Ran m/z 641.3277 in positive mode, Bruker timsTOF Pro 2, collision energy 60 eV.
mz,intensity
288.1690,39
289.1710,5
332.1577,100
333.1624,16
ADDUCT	[2M+Na]+
FORMULA	C15H23N3O4
FRAGMENTS	332.1577 C15H23N3NaO4+; 288.1690 C14H23N3NaO2+
SMILES	CCC1OCCCC1C(=O)N1CCC(c2n[nH]c(=O)o2)CC1
